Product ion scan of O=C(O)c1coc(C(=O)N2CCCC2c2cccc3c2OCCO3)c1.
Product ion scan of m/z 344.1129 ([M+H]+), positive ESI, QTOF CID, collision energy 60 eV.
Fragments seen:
189.091 : 1.00
174.069 : 0.32
151.016 : 0.05
149.061 : 0.46
139.002 : 0.40
131.049 : 0.44
123.008 : 0.30
119.013 : 0.22
118.043 : 0.31
117.069 : 0.29
107.052 : 0.28
92.028 : 0.40
CCS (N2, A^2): 171.0
